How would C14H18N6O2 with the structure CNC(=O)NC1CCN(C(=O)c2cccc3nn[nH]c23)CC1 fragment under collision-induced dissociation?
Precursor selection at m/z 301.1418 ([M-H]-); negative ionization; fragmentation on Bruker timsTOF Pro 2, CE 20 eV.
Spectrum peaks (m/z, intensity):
Peak m/z;Abund %;Ion
227.094;48;C12H11N4O-
244.121;71;C12H14N5O-
270.100;100;C13H12N5O2-
301.142;44;C14H17N6O2-
Collision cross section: 179.6
